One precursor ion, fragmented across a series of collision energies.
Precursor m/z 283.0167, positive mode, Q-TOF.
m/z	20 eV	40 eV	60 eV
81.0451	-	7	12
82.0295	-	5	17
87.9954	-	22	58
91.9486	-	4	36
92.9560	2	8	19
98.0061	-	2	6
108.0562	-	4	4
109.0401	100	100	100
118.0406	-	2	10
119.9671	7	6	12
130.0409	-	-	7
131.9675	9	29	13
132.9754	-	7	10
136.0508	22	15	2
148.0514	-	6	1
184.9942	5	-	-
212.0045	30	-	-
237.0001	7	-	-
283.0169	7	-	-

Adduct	[M+H]+
Fragments	131.9675 C4H3ClNS+, 119.9671 C3H3ClNS+
Formula	C9H7ClN6OS
Smiles	Cn1ncc2c(=O)n(Cc3ncc(Cl)s3)nnc21
